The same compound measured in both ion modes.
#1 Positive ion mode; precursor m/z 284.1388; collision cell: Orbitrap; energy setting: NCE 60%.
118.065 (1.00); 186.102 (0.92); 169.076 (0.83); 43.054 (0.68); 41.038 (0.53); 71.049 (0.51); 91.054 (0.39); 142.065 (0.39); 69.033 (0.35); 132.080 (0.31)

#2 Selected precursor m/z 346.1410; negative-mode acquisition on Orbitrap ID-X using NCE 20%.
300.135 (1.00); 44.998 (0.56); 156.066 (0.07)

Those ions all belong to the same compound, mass 301.1421 from 284.1388 as [M+H-H2O]+; 301.1428 from 346.1410 as [M+HCOO]-.
1. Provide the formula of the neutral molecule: C16H19N3O3
2. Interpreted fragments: from the [M+H-H2O]+ precursor, 186.102 C11H12N3+, 169.076 C11H9N2+, 118.065 C8H8N+, 43.054 C3H7+, 41.038 C3H5+
3. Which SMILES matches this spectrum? O=C(NCC(O)c1ccc(-n2cccn2)cc1)C1CCOC1
